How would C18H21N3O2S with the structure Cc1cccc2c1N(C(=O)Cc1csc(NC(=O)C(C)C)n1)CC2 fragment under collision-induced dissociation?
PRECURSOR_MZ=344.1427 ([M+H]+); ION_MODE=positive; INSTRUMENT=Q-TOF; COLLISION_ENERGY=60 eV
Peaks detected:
134.0974 100 C9H12N+
113.0178 58 C4H5N2S+
132.0816 48 C9H10N+
160.0767 46 C10H10NO+
119.0736 44 C8H9N+
117.0584 30 C8H7N+
105.0707 15 C8H9+
115.0550 10 C9H7+
91.0553 7 C7H7+
117.0707 7 C9H9+
141.0126 6 C5H5N2OS+
86.0070 4 C3H4NS+
130.0655 3 C9H8N+
79.0554 3
103.0556 3 C8H7+
131.0741 2 C9H9N+
70.9965 2
Ion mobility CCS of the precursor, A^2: 188.0
